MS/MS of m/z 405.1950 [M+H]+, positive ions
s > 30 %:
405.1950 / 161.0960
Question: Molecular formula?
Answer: C20H28N4O3S
Question: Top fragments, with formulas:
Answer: 161.0960 C11H13O+
Question: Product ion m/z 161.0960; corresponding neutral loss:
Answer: C9H16N4O2S
Question: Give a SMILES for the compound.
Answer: Cn1cc(S(=O)(=O)N2CCCN(C(=O)c3ccc(C(C)(C)C)cc3)CC2)cn1
Question: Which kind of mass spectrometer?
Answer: Orbitrap ID-X
Question: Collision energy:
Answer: NCE 20
